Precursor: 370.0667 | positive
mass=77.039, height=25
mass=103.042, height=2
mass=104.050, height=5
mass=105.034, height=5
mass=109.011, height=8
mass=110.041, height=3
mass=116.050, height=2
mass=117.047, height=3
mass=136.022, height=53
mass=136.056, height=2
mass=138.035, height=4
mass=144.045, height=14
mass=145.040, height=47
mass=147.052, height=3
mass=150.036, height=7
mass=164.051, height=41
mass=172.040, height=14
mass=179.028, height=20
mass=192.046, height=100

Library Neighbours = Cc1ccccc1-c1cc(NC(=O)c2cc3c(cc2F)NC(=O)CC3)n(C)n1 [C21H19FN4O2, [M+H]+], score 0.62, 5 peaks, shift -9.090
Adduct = [M+H]+
Neutral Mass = 369.0583
Candidate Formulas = C18H10ClF2N5 (+0.4 ppm), C18H12FN3O3S (+2.9 ppm), C12H14F3N3O5S (-3.3 ppm), C19H13FNO4P (+7.6 ppm), C9H11F3N7O4P (+8.7 ppm); 148 CHNOPSFCl formulas within 10 ppm
Formula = C18H12FN3O3S
Groups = imide, thioether, benzene ring, aryl fluoride
Smiles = O=C1CC(Sc2nnc(-c3ccccc3)o2)C(=O)N1c1ccccc1F
Instrument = Bruker timsTOF Pro 2
Collision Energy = 40 eV
Ccs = 185.8
